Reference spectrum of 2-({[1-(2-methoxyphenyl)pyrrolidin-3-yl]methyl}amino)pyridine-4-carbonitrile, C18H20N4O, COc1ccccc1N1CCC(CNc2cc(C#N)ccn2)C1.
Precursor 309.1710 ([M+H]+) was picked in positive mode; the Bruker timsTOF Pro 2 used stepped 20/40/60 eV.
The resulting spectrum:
mz,intensity
103.0296,15
105.0454,6
120.0459,17
121.0525,15
132.0558,29
134.0606,6
136.0760,19
144.0562,20
158.0722,8
162.0922,6
174.0924,7
176.1070,4
186.1029,11
188.1077,6
190.1230,19
309.1717,100
CCS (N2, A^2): 171.5
